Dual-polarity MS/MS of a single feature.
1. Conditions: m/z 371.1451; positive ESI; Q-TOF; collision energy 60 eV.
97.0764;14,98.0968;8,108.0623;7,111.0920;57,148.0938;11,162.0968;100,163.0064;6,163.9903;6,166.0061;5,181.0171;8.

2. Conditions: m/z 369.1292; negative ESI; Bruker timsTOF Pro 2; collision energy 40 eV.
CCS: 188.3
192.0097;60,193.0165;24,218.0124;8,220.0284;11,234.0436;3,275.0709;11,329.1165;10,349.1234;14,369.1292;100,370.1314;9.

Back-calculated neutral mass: 370.1378 from 371.1451 as [M+H]+, 370.1365 from 369.1292 as [M-H]-.
Provide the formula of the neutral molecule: C17H21ClF2N4O
Which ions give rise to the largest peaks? from the [M+H]+ precursor, 181.0171 C8H6ClN2O+, 162.0968 C7H12F2N2+, 148.0938 C7H12F2N+, 111.0920 C6H11N2+, 98.0968 C6H12N+
Any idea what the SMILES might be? CCC1CN(Cc2nc3ccc(Cl)cc3c(=O)[nH]2)CCN1CC(F)F
